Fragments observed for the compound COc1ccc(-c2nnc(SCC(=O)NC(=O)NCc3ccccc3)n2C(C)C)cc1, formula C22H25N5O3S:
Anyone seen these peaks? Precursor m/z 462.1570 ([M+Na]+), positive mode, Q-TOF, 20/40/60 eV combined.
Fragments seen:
{"MZ": [133.054,134.061,135.044,161.071,189.065,206.039,220.054,233.025,248.050,269.025,290.096,312.078,314.075,329.102,355.084,462.157],
 "RelativeIntensity": [4,6,6,5,6,5,16,3,44,3,34,100,6,6,8,45],
 "annotation": ["","C8H8NO+","","C9H9N2O+","C10H9N2O2+","C9H8N3OS+","C10H10N3OS+","","","","C14H16N3O2S+","C14H15N3NaO2S+","","","C15H16N4NaO3S+","C22H25N5NaO3S+"]}
CCS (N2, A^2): 204.1
